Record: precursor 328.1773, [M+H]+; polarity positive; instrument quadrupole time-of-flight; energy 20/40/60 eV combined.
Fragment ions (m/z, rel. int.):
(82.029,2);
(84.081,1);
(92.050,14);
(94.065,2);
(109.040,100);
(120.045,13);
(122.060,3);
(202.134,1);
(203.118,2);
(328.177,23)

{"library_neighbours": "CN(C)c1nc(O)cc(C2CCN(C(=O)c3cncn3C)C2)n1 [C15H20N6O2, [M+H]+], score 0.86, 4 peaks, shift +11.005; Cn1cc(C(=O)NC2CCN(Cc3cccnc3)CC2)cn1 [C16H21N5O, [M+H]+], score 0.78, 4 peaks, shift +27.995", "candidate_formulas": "C12H24F3N5S (-1.3 ppm), C17H21N5O2 (+1.5 ppm), C11H23F2N5O4 (-5.5 ppm), C14H27F2NO3S (+6.3 ppm), C14H25N5O2S (-8.8 ppm); 30 CHNOPSFCl formulas within 10 ppm", "formula": "C17H21N5O2", "fragments": "122.060 C7H8NO+, 120.045 C7H6NO+, 109.040 C5H5N2O+, 92.050 C6H6N+", "groups": "amide; pyridine; piperidine; pyrazole", "smiles": "C(=O)(NC1CCN(C(=O)c2ccc(C)nc2)CC1)c1cnn(C)c1"}
